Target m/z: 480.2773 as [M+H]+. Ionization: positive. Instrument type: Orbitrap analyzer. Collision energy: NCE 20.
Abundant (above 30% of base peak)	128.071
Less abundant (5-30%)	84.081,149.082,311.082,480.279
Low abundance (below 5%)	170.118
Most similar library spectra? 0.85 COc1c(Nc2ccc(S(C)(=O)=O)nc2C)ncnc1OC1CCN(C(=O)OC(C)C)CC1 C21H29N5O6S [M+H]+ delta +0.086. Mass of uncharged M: 479.2697. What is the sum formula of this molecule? C27H34FN5O2. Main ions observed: 149.082 C7H9N4+; 84.081 C5H10N+. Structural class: Androstane steroids. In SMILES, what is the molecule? CN1C(=O)C(F)=CC2(C)C3CCC4(C)C(C(=O)NCc5nc6ncccc6[nH]5)CCC4C3CCC12.
